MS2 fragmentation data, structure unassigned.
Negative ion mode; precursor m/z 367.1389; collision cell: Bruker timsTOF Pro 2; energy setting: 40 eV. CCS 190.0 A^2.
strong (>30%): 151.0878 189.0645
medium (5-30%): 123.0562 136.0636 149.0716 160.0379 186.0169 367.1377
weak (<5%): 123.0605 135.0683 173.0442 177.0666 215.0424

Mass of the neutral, [M-H]- basis: 367.1389 + 1.0073 = 368.1462 Da
Elemental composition C17H19F3N4O2 (+0.5 ppm, RDBE 9), picked from 86 formulas within 10 ppm.
Given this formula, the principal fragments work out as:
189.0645 C8H8F3N2-, loss of C9H10N2O2
186.0169 C8H3F3NO-, loss of C9H15N3O
160.0379 C7H5F3N-, loss of C10H13N3O2
151.0878 C8H11N2O-, loss of C9H7F3N2O
149.0716 C8H9N2O-, loss of C9H9F3N2O
136.0636 C7H8N2O-, loss of C10H10F3N2O
123.0562 C6H7N2O-, loss of C11H11F3N2O
Pieces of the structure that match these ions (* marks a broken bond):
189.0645 *Nc1cc(CN)cc(C(F)(F)F)c1
186.0169 *C(=O)Nc1cc(*)cc(C(F)(F)F)c1
160.0379 *Nc1cc(*)cc(C(F)(F)F)c1
151.0878 *c1c(CC)c(CC)n[nH]c1=O
Our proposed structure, CCc1c(CC)n[nH]c(=O)c1C(=O)Nc1cc(CN)cc(C(F)(F)F)c1, matches the formula C17H19F3N4O2.
